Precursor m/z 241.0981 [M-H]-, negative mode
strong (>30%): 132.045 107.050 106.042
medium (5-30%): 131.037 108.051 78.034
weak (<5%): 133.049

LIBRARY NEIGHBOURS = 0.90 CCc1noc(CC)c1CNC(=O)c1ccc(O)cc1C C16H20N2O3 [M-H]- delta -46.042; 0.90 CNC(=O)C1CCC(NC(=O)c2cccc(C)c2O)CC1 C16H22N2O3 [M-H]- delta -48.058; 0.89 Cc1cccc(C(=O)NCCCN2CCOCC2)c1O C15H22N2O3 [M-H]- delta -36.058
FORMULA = C14H14N2O2
RDBE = 9
GROUPS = amide, phenol, benzene ring, pyridine
SMILES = Cc1cccc(C(=O)NCc2cccnc2)c1O
NAME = 2-hydroxy-3-methyl-N-[(pyridin-3-yl)methyl]benzamide
INSTRUMENT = Bruker timsTOF Pro 2
COLLISION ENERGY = 60 eV
CCS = 167.7
